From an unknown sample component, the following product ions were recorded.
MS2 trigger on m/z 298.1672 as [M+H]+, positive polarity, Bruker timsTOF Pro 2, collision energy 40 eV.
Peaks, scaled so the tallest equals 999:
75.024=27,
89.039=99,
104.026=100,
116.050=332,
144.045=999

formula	C16H19N5O
smiles	O=C(c1ccc(-n2ccnn2)cc1)N1CCCC2CNCC21
